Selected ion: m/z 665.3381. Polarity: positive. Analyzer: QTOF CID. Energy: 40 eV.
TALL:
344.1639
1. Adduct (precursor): [2M+Na]+
2. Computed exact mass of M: 321.1740
3. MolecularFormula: C18H24FNO3
